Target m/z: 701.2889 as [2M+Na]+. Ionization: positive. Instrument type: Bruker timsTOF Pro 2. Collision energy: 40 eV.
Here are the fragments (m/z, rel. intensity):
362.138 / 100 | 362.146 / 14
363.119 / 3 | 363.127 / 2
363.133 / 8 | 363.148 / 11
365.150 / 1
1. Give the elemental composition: C18H18FN5O
2. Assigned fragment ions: 362.138 C18H18FN5NaO+
3. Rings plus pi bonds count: 12
